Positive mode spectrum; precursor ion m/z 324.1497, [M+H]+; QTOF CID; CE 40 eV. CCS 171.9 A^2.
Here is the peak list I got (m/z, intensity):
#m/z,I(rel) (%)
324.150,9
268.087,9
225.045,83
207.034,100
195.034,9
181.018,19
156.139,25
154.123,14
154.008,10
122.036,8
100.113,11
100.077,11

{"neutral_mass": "323.1416", "precursor_ion": "C14H22N5O2S+", "fragments": "225.045 C8H9N4O2S+, 207.034 C8H7N4OS+, 156.139 C9H18NO+", "diagnostic_ions": "100.077 = methylene-morpholinium", "formula": "C14H21N5O2S", "rdbe": "7", "groups": "tertiary amine, aniline nitrogen, morpholine", "smiles": "CC(C)CN1CCOC(CNc2nnc(-c3ccon3)s2)C1"}
